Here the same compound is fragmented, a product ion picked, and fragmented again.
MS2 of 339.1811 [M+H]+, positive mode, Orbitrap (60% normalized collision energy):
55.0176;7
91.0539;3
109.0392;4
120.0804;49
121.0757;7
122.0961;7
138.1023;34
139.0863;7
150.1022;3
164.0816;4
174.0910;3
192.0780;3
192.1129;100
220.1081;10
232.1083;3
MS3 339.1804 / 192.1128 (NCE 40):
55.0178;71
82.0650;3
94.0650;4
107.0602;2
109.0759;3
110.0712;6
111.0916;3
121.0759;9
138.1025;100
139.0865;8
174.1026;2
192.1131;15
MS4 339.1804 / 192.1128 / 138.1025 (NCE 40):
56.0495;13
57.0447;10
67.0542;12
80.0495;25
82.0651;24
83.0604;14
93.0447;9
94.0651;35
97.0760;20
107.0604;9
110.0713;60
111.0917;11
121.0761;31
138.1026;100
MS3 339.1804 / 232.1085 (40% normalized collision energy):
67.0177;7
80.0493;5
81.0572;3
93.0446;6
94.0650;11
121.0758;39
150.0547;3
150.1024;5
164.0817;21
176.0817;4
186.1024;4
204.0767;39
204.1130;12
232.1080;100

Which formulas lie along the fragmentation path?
C19H23N4O2+, minus C9H9NO gives C10H14N3O+, minus C3H2O gives C7H12N3+
C19H23N4O2+, minus C7H9N gives C12H14N3O2+
{"formula": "C19H22N4O2", "smiles": "O=C(Nc1c2c(nn1C)CCC2)C1CC(=O)N(c2ccc(C)cc2)C1"}
